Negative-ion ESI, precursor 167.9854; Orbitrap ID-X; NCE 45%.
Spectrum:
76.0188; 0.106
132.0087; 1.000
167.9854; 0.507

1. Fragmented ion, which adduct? [M-H]-
2. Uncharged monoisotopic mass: 168.9931
3. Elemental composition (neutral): C7H4ClNO2
4. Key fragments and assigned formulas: 132.0087 C7H2NO2-
5. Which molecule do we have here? chlorzoxazone
6. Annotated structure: o1c(=O)[nH]c2cc(Cl)ccc12
